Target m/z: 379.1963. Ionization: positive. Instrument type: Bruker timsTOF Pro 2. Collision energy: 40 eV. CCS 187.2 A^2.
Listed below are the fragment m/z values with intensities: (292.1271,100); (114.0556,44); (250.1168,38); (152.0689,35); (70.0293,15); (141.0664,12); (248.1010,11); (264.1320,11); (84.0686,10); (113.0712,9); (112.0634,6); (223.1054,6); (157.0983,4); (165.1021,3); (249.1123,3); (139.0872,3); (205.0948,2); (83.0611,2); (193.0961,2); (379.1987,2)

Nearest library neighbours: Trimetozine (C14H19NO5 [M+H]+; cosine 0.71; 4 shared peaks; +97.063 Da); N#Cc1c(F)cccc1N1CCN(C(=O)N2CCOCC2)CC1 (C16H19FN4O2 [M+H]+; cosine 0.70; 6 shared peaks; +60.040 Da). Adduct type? [M+H]+. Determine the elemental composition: C16H25F3N4O3. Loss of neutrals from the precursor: C4H9NO (morpholine) to 292.1271. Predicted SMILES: O=C1C(N2CCN(C(=O)N3CCOCC3)CC2)CCCN1CC(F)(F)F.
